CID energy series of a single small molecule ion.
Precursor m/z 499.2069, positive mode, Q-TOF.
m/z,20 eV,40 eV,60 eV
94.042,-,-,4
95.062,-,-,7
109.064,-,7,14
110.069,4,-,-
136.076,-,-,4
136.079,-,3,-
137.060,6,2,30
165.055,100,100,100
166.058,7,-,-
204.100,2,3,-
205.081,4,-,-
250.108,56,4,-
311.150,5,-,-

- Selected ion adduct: [2M+H]+
- Formula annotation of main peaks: 250.108 C13H16NO4+; 165.055 C9H9O3+; 137.060 C8H9O2+; 109.064 C7H9O+
- Which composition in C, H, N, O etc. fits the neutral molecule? C13H15NO4
- Structural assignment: COc1ccc(C(NC(=O)C2CC2)C(=O)O)cc1
